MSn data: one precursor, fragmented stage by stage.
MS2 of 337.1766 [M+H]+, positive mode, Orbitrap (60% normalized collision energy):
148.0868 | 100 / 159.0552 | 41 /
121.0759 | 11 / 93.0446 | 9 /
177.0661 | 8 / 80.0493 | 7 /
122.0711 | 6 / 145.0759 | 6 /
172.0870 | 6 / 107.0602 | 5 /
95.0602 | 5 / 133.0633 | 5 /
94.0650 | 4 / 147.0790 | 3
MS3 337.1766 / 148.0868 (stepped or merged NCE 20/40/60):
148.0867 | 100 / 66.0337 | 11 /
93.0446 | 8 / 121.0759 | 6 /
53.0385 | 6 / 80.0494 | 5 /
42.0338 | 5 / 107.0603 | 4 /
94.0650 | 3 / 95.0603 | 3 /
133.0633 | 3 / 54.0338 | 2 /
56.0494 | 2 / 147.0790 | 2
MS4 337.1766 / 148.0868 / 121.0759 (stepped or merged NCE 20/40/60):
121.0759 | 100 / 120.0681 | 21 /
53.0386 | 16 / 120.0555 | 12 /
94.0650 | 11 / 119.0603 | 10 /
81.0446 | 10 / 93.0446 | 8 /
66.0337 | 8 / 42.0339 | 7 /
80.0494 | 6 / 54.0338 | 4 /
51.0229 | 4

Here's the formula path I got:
C18H21N6O+, minus C10H11N3O gives C8H10N3+, minus CHN gives C7H9N2+
- Which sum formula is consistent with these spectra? C18H20N6O
- SMILES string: Cc1ccc(N2CC(N(C)C(=O)c3nn(C)c4ccccc34)C2)nn1
